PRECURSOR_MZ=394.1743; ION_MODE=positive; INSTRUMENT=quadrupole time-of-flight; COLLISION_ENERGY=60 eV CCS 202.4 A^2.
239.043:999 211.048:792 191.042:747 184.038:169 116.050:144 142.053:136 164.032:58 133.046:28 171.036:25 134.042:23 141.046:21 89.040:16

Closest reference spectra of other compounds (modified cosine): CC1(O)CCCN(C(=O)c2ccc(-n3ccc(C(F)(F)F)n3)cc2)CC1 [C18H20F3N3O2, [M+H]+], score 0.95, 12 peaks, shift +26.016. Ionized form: [M+H]+. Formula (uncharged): C20H22F3N3O2. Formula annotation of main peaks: 239.043 C11H6F3N2O+; 211.048 C10H6F3N2+; 191.042 C10H5F2N2+. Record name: 4-cyclobutoxy-1-{4-[3-(trifluoromethyl)-1H-pyrazol-1-yl]benzoyl}piperidine. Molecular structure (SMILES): O=C(c1ccc(-n2ccc(C(F)(F)F)n2)cc1)N1CCC(OC2CCC2)CC1.
